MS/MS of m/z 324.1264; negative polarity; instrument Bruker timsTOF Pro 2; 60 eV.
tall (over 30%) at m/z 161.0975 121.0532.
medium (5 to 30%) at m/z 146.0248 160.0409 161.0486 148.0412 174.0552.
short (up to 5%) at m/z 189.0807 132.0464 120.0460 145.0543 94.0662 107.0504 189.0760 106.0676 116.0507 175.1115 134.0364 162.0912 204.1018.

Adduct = [M-H]-
Neutral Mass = 325.1348
Precursor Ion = C16H22NO4S-
Fragments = 174.0552 C10H8NO2-, 161.0486 C9H7NO2-, 160.0409 C9H6NO2-, 148.0412 C8H6NO2-, 146.0248 C8H4NO2-, 132.0464 C8H6NO-, 121.0532 C7H7NO-
Formula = C16H23NO4S
Name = 2-{4-[2-(ethylsulfanyl)-3-methylbutanamido]-3-methylphenoxy}acetic acid
Smiles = CCSC(C(=O)Nc1ccc(OCC(=O)O)cc1C)C(C)C
